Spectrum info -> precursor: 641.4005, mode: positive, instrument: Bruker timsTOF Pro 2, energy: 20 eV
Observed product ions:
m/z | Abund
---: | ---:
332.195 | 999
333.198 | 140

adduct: [2M+Na]+
neutral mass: 309.2052
formula: C16H27N3O3
precursor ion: C32H54N6NaO6+
fragments: 332.195 C16H27N3NaO3+
